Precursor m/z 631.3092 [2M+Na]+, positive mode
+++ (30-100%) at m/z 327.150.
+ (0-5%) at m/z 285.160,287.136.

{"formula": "C14H22F2N2O3", "precursor_ion": "C28H44F4N4NaO6+", "smiles": "O=C(C1COCCN1CC(F)F)N1C2CCC1C(CO)C2", "instrument": "Bruker timsTOF Pro 2", "collision_energy": "60 eV", "ccs": "233.3"}
